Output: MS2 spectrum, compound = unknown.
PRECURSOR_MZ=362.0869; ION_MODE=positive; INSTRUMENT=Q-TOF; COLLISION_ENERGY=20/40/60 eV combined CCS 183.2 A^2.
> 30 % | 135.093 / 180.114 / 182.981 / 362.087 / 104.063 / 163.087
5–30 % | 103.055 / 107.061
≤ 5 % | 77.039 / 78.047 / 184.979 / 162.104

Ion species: [M+H]+. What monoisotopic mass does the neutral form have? 361.0790. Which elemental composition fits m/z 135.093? C8H11N2+. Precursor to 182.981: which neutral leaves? C9H13N3O. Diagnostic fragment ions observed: 77.039 = phenyl. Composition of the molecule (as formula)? C17H20BrN3O. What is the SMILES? CC(NC(=O)Cc1n[nH]c2c1CCCC2)c1ccccc1Br. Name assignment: N-[1-(2-bromophenyl)ethyl]-2-(4,5,6,7-tetrahydro-1H-indazol-3-yl)acetamide.
